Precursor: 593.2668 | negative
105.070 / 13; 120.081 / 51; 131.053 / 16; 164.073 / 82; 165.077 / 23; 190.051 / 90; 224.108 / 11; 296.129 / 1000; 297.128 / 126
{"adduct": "[2M-H]-", "formula": "C18H19NO3", "fragments": "296.129 C18H18NO3-; 190.051 C10H8NO3-; 164.073 C9H10NO2-; 120.081 C8H10N-", "groups": "carboxylic acid, amide, benzene ring", "smiles": "Cc1ccc(CC(=O)Nc2ccc(CCC(=O)O)cc2)cc1", "instrument": "Bruker timsTOF Pro 2", "collision_energy": "20/40/60 eV combined", "ccs": "234.9"}
